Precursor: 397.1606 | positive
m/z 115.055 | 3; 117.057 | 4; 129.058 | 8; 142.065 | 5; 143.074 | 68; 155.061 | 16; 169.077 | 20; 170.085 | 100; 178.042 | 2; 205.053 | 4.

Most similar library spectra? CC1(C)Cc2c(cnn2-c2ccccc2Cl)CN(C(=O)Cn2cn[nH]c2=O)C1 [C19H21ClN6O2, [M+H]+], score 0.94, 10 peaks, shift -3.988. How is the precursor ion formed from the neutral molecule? [M+H]+. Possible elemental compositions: C19H23ClF2N4O (+1.2 ppm), C12H20ClF3N10 (+5.1 ppm), C22H24N2O3S (+6.5 ppm), C10H27Cl2FN8O3 (-8.6 ppm), C15H18F6N6 (+9.1 ppm); 132 CHNOPSFCl formulas within 10 ppm. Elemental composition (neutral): C19H23ClF2N4O. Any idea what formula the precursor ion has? C19H24ClF2N4O+. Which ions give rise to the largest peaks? 169.077 C8H10FN2O+; 155.061 C10H7N2+. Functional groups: amide, tertiary amine, benzene ring, pyrazole, aryl chloride. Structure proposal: CC1(C)Cc2c(cnn2-c2ccccc2Cl)CN(CC(=O)NCC(F)F)C1. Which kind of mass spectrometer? Bruker timsTOF Pro 2. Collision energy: 60 eV. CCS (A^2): 193.3.
